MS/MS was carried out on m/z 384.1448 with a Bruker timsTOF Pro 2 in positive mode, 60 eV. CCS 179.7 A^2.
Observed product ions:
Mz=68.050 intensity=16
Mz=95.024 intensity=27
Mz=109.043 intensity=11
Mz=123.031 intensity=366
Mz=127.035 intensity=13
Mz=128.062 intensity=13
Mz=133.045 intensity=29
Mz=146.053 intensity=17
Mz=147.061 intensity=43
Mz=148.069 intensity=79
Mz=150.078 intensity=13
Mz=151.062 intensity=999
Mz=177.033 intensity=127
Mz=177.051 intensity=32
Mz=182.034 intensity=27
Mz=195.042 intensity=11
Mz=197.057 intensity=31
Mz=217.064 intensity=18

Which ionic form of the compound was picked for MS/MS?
[M+H]+
Deduce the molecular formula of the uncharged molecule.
C17H17F4N5O
Give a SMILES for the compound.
O=C(c1nc2n(n1)CCCN2)N1CCCC1c1cccc(C(F)(F)F)c1F
